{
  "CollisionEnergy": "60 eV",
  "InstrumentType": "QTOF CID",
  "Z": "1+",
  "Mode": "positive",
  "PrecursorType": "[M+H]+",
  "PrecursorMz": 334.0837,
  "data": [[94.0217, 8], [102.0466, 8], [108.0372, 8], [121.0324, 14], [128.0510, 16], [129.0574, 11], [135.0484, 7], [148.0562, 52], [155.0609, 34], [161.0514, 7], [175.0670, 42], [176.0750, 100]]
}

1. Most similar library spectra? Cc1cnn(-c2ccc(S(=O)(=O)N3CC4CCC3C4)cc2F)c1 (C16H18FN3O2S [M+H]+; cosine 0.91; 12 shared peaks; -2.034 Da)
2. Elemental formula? C13H14F3N3O2S
3. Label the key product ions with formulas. 175.0670 C10H8FN2+; 161.0514 C9H6FN2+; 155.0609 C10H7N2+
4. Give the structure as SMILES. Cc1cnn(-c2ccc(S(=O)(=O)N(C)CC(F)F)cc2F)c1
